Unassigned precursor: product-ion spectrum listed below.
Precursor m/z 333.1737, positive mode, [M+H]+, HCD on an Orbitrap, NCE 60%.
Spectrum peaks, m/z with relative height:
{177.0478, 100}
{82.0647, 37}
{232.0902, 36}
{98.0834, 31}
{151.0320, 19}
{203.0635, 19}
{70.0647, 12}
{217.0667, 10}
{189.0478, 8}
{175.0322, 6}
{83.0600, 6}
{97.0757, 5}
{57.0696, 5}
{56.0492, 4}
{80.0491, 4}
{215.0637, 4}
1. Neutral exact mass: 332.1671
2. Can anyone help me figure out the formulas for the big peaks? 232.0902 C12H14N3S+; 177.0478 C9H9N2S+; 82.0647 C5H8N+
3. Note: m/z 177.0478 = C9H9N2S+
4. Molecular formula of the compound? C17H24N4OS
5. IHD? 8
6. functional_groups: amide; tertiary amine; aniline nitrogen; benzene ring; piperazine
7. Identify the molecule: 2-[4-(1,2-benzothiazol-3-yl)piperazin-1-yl]-N-tert-butylacetamide
8. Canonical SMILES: C1CN(c2nsc3ccccc23)CCN1CC(=O)NC(C)(C)C
